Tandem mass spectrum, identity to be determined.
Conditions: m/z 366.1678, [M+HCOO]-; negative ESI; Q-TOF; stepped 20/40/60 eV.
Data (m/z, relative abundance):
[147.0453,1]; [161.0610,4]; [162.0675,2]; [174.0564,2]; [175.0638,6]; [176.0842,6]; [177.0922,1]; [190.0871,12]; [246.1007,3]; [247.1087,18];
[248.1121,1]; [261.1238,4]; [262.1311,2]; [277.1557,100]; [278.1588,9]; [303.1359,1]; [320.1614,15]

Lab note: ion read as [M+HCOO]-, so M = 366.1678 - 44.9982 = 321.1696 Da.
26 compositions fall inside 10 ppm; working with C16H23N3O4 (+2.3 ppm; RDBE 7).
How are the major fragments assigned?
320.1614 C16H22N3O4-, loss of formic acid from the adduct (CH2O2)
277.1557 C15H21N2O3-, loss of C2H3NO3
261.1238 C14H17N2O3-, loss of C3H7NO3
247.1087 C13H15N2O3-, loss of C4H9NO3
190.0871 C11H12NO2-, loss of C6H12N2O4
175.0638 C10H9NO2-, loss of C7H15N2O4
161.0610 C10H9O2-, loss of C7H15N3O4
Which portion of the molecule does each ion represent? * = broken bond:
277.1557 *NC(C)C(=O)NCc1cc(CC=C)c(OC)c(OC)c1
247.1087 *Cc1cc(CNC(=O)C(C)N*)cc(OC)c1OC
Spectrum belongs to 2-(carbamoylamino)-N-{[3,4-dimethoxy-5-(prop-2-en-1-yl)phenyl]methyl}propanamide (C16H23N3O4); structure given as C=CCc1cc(CNC(=O)C(C)NC(N)=O)cc(OC)c1OC.
